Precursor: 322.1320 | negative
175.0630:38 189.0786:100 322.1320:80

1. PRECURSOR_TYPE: [M-H]-
2. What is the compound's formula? C17H17N5O2
3. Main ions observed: 189.0786 C9H9N4O-, 175.0630 C8H7N4O-
4. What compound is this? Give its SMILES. O=C(Cn1cnc2nc3n(c2c1=O)CCC3)NCc1ccccc1
5. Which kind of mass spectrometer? Orbitrap ID-X
6. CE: 20% (normalized)
